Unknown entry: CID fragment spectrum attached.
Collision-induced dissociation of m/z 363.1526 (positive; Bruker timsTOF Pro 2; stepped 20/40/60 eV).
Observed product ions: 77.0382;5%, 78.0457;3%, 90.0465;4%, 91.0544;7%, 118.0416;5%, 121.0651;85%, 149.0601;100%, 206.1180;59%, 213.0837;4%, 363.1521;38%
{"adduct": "[M+H]+", "fragments": "206.1180 C12H16NO2+; 149.0601 C9H9O2+; 121.0651 C8H9O+", "diagnostic_ions": "91.0544 = benzyl/tropylium; 77.0382 = phenyl", "formula": "C19H20F2N2O3", "rdbe": "10", "name": "methyl 4-[({[(2,6-difluorophenyl)carbamoyl]methyl}(ethyl)amino)methyl]benzoate", "smiles": "CCN(CC(=O)Nc1c(F)cccc1F)Cc1ccc(C(=O)OC)cc1"}
